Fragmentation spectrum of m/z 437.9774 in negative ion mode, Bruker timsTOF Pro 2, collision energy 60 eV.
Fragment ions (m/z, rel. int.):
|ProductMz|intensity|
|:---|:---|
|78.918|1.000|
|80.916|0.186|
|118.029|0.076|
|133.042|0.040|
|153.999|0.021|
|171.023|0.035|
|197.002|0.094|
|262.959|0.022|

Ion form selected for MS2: [M-H]-. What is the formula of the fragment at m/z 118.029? C7H4NO-. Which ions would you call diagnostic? 78.918 = bromide. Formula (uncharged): C16H14BrN3O5S. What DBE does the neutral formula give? 11. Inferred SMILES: Cc1noc(NS(=O)(=O)c2ccc(NC(=O)c3ccc(Br)o3)cc2)c1C.
